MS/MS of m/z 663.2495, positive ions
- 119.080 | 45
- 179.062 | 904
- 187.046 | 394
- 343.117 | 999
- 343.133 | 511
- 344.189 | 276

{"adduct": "[2M+Na]+", "neutral_mass": "320.1307", "formula": "C15H20N4O2S", "smiles": "COc1ccc(NC(=O)NC(C)(C)c2nc(C)cs2)c(C)n1", "instrument": "Bruker timsTOF Pro 2", "collision_energy": "60 eV", "ccs": "255.5"}
